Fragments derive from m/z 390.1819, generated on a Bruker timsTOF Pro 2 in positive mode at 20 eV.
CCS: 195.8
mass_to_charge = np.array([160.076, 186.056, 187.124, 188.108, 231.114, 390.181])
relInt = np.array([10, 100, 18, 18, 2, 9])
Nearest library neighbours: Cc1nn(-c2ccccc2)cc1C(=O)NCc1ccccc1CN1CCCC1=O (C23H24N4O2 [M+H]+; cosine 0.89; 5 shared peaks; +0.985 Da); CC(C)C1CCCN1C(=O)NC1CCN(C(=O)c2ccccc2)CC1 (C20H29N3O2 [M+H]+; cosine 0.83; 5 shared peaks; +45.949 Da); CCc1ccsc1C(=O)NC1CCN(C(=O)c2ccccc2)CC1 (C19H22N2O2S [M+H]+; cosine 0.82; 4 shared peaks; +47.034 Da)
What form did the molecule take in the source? [M+H]+
Molecular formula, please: C23H23N3O3
Major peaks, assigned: 188.108 C12H14NO+; 187.124 C12H15N2+; 186.056 C11H8NO2+; 160.076 C10H10NO+
Title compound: 2-methyl-1-oxo-N-[2-(2-oxopyrrolidin-1-yl)-1-phenylethyl]-1,2-dihydroisoquinoline-4-carboxamide
Resolved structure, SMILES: Cn1cc(C(=O)NC(CN2CCCC2=O)c2ccccc2)c2ccccc2c1=O
